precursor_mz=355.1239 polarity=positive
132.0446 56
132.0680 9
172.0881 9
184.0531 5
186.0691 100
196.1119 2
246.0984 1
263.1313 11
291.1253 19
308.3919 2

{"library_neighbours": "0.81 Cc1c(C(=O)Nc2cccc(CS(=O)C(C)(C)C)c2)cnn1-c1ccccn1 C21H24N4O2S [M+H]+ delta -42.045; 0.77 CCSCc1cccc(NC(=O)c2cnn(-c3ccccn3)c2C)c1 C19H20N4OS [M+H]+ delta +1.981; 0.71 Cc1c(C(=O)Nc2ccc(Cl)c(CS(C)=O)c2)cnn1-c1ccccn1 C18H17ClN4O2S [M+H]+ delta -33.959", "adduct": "[M+H]+", "candidate_formulas": "C13H22O11 (+1.2 ppm), C18H18N4O2S (+4.5 ppm), C15H22N4O2S2 (-5.1 ppm), C8H19F4N6O3P (-7.4 ppm), C11H21F3O9 (+8.1 ppm); 95 CHNOPSFCl formulas within 10 ppm", "formula": "C18H18N4O2S", "precursor_ion": "C18H19N4O2S+", "smiles": "Cc1c(C(=O)Nc2cccc(CS(C)=O)c2)cnn1-c1ccccn1", "instrument": "Bruker timsTOF Pro 2", "collision_energy": "40 eV", "ccs": "240.1"}
